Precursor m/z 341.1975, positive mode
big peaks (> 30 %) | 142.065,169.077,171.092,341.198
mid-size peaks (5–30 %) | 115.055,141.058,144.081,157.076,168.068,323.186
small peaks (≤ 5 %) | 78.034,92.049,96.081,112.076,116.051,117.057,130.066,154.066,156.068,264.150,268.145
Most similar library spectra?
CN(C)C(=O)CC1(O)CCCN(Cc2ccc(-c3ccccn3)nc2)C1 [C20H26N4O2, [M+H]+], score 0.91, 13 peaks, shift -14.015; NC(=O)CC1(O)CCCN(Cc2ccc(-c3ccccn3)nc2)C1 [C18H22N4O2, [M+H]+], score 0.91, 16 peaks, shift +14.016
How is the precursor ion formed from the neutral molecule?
[M+H]+
Assigned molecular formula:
C19H24N4O2
Any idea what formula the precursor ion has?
C19H25N4O2+
What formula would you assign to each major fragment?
323.186 C19H23N4O+; 171.092 C11H11N2+; 169.077 C11H9N2+; 168.068 C11H8N2+; 157.076 C10H9N2+; 144.081 C10H10N+; 142.065 C10H8N+; 141.058 C10H7N+
Can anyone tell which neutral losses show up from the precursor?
H2O (water) to 323.186
Structural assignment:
CNC(=O)CC1(O)CCCN(Cc2ccc(-c3ccccn3)nc2)C1
Compound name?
2-[1-({[2,2'-bipyridin]-5-yl}methyl)-3-hydroxypiperidin-3-yl]-N-methylacetamide
Instrument:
Bruker timsTOF Pro 2
Collision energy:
stepped 20/40/60 eV
CCS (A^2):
178.2
